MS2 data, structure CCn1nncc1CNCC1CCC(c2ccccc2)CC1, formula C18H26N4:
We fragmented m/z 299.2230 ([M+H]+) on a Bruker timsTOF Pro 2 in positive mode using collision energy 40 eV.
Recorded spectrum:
**S, 30-100%** 91.055 [C7H7+] 98.072 [C4H8N3+] 70.041 [C2H4N3+] 82.041 [C3H4N3+] 110.072 [C5H8N3+]
**M, 5-30%** 129.070 [C10H9+] 202.159 [C14H20N+] 117.070 [C9H9+]
Ion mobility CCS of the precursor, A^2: 188.4
